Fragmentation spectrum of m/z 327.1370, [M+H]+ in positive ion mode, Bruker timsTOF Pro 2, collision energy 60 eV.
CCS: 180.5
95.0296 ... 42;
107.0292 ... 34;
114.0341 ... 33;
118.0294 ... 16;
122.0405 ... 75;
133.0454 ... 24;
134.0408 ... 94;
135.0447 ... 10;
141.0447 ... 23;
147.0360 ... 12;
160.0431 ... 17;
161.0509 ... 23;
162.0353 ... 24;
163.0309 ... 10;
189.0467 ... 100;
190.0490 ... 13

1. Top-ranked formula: C16H15FN6O
2. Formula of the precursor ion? C16H16FN6O+
3. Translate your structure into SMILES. Cn1c(NC(=O)c2cnn(-c3ccccc3F)c2)nnc1C1CC1
